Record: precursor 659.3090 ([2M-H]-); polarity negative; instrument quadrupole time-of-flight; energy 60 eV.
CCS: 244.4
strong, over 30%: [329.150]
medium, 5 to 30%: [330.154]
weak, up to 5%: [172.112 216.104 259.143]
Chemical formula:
C18H22N2O4
Annotated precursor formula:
C36H43N4O8-
Structure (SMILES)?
CC(C)Cn1cc(C(=O)N2CCOC(C(=O)O)C2)c2ccccc21
